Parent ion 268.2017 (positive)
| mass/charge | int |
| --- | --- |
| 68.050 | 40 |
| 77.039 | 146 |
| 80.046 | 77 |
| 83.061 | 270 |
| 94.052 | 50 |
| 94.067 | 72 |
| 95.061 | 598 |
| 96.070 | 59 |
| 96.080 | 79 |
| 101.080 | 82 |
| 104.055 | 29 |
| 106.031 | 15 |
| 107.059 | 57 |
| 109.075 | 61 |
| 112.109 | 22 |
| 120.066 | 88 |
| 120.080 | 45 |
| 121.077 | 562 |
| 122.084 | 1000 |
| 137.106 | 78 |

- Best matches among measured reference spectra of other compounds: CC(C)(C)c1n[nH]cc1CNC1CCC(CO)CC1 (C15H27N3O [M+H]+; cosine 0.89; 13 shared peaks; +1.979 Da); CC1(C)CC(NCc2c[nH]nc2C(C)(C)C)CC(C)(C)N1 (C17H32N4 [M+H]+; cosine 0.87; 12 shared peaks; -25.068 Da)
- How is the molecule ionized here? [M+H]+
- If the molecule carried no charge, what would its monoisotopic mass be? 267.1947
- Possible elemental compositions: C14H25N3O2 (-0.9 ppm), C7H22FN9O (+4.8 ppm), C12H24F3N3 (+8.2 ppm); 7 CHNOPSFCl formulas within 10 ppm
- Chemical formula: C14H25N3O2
- Give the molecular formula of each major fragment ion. 137.106 C8H13N2+, 122.084 C7H10N2+, 120.066 C7H8N2+, 96.080 C6H10N+, 83.061 C4H7N2+
- Structural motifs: methoxy; tertiary amine; morpholine; pyrazole
- Compound: 4-[(3-tert-butyl-1H-pyrazol-4-yl)methyl]-2-(methoxymethyl)morpholine
- Canonical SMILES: COCC1CN(Cc2c[nH]nc2C(C)(C)C)CCO1
- Instrument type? Bruker timsTOF Pro 2
- Energy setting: 60 eV
- Collision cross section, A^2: 163.6
